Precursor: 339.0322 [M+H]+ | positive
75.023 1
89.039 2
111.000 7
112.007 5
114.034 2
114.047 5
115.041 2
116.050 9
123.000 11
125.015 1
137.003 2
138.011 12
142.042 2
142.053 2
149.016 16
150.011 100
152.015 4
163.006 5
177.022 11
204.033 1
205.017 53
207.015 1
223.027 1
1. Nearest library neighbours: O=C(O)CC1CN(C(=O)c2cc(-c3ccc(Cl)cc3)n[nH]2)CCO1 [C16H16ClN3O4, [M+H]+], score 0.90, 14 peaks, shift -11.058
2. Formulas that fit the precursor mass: C16H4F2N4O3 (-0.7 ppm), C13H11ClN4O3S (+2.6 ppm), C15H9ClF2N2O3 (-6.1 ppm); 130 CHNOPSFCl formulas within 10 ppm
3. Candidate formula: C13H11ClN4O3S
4. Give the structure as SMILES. CS(=O)(=O)Cc1noc(-c2cc(-c3ccc(Cl)cc3)n[nH]2)n1
5. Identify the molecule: 5-[3-(4-chlorophenyl)-1H-pyrazol-5-yl]-3-(methanesulfonylmethyl)-1,2,4-oxadiazole
6. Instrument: Bruker timsTOF Pro 2
7. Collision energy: 60 eV
8. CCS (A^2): 179.9
